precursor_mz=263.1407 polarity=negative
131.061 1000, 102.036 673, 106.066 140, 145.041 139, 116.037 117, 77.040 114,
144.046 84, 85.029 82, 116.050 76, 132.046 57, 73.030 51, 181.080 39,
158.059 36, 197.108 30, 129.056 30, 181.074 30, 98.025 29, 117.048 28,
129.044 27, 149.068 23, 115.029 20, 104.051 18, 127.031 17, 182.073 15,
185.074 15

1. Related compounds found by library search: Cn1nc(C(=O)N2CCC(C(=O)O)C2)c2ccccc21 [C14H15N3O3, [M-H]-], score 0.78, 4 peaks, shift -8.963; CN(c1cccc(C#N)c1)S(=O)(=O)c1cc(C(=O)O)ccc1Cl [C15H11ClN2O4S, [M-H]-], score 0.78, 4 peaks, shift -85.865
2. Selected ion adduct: [M-H]-
3. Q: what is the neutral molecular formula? C14H20N2O3
4. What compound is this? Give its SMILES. CNc1ccccc1C(=O)NCC1(O)CCOC1C
5. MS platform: Bruker timsTOF Pro 2
6. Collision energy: 60 eV
7. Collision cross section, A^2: 163.0
